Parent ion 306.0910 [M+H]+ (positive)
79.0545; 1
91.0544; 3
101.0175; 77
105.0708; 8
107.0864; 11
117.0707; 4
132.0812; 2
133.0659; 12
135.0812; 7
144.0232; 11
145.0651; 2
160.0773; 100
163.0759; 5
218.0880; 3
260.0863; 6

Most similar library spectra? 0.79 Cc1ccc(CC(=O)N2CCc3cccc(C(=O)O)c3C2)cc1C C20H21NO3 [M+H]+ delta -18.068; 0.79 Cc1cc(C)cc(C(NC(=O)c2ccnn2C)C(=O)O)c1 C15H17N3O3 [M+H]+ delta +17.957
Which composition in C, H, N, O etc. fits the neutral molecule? C14H15N3O3S
What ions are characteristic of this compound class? 91.0544 = benzyl/tropylium
Q: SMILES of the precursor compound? Cc1ccc(C(NC(=O)c2snnc2C)C(=O)O)cc1C
Instrument: Bruker timsTOF Pro 2
CE: 40 eV
CCS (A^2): 176.4
